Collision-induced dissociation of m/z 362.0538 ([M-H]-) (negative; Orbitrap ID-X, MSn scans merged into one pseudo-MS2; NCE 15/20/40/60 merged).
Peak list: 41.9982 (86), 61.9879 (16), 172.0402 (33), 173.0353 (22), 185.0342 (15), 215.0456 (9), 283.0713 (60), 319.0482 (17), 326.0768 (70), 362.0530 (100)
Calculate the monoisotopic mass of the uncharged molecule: 363.0622
What's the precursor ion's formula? C16H13ClN3O5-
Major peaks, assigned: 326.0768 C16H12N3O5-; 319.0482 C15H12ClN2O4-; 283.0713 C15H11N2O4-; 215.0456 C11H7N2O3-; 173.0353 C9H5N2O2-; 172.0402 C10H6NO2-; 41.9982 CNO-
State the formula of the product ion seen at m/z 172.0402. C10H6NO2-
Losses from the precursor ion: ClH (hydrogen chloride) to 326.0768; CHNO (isocyanic acid) to 319.0482
Which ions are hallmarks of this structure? 41.9982 = cyanate
Best-fit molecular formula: C16H14ClN3O5
Ring/double-bond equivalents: 11
Q: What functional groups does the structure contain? amide; imide; benzene ring
Identify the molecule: TNF-alpha-IN-1
Can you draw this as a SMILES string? O=C(CCl)NCc1cccc2c1C(=O)N(C1CCC(=O)NC1=O)C2=O
